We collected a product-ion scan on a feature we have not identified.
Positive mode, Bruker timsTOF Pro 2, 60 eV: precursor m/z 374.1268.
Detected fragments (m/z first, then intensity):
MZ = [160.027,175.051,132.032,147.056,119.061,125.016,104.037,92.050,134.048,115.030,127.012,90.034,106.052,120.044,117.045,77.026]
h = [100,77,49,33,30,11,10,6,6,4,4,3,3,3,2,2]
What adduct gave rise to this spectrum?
[M+H]+
Formula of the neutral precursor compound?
C19H20ClN3O3
Which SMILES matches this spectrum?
COc1cccc2c(C(=O)NC(C)(CO)Cc3ccc(Cl)cc3)cnn12
Chemical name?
N-{2-[(4-chlorophenyl)methyl]-1-hydroxypropan-2-yl}-7-methoxypyrazolo[1,5-a]pyridine-3-carboxamide
